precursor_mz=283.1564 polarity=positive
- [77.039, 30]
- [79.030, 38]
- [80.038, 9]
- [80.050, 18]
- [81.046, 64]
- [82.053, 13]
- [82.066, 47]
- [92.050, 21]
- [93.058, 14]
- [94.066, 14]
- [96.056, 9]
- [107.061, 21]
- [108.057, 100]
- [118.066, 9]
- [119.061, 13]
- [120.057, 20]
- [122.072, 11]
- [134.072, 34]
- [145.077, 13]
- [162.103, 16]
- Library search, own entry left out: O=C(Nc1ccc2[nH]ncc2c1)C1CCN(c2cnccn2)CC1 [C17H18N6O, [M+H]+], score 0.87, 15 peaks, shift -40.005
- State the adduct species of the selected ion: [M+H]+
- Candidate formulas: C12H26O5S (-3.4 ppm), C16H18N4O (+3.8 ppm), C10H20F2N4O3 (-4.3 ppm), C11H24FN2O3P (-6.1 ppm), C15H22O5 (+8.5 ppm); 20 CHNOPSFCl formulas within 10 ppm
- Predicted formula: C16H18N4O
- Functional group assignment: amide, benzene ring, piperidine
- Library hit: N-phenyl-1-(pyrazin-2-yl)piperidine-4-carboxamide
- Structure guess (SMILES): O=C(Nc1ccccc1)C1CCN(c2cnccn2)CC1
- Which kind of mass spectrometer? Bruker timsTOF Pro 2
- CE: 60 eV
- CCS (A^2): 167.3
